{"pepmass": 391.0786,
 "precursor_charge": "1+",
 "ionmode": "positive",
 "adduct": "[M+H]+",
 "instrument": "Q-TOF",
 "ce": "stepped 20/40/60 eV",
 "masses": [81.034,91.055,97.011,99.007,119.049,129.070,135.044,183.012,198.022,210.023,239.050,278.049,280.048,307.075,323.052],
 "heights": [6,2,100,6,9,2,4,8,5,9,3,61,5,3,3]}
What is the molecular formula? C18H18N2O4S2. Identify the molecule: 5-{[(furan-2-yl)methyl]sulfamoyl}-2-methyl-N-[(thiophen-2-yl)methyl]benzamide. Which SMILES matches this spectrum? Cc1ccc(S(=O)(=O)NCc2ccco2)cc1C(=O)NCc1cccs1.
